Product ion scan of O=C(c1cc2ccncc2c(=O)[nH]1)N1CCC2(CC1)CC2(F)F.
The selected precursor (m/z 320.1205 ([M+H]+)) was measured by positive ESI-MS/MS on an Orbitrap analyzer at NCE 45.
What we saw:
strong (>30%): 202.061 270.124
medium (5-30%): 96.081 145.040 147.055 320.120
weak (<5%): 117.045 160.063 190.061 300.114
